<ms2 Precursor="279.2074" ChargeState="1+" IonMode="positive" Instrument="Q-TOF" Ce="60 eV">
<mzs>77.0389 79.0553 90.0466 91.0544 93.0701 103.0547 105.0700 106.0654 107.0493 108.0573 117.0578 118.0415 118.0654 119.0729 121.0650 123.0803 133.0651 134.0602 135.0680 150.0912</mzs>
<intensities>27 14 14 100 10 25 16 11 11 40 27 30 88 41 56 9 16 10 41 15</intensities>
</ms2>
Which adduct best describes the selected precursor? [M+H]+. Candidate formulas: C13H27FN2O3 (-1.6 ppm), C16H26N2O2 (+2.5 ppm), C14H31O3P (-3.4 ppm); 8 CHNOPSFCl formulas within 10 ppm. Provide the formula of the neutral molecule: C16H26N2O2. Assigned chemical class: Benzenoids / Phenol ethers. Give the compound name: N-[2-(dimethylamino)-2-(2-methoxyphenyl)ethyl]pentanamide. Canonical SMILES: c1cccc(OC)c1C(CNC(=O)CCCC)N(C)C.
